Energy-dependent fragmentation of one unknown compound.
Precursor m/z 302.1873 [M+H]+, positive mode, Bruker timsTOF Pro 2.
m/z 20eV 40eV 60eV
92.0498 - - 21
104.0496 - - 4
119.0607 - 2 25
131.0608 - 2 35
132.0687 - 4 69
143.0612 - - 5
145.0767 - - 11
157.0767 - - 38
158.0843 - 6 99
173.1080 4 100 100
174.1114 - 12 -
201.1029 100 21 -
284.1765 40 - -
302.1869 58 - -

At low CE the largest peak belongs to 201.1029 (C12H13N2O+); by high CE, 173.1080 (C11H13N2+) is largest.
Which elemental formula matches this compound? C17H23N3O2
Proposed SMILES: CC(C)(Cc1nc2ccccc2[nH]1)C(=O)NCC(O)C1CC1
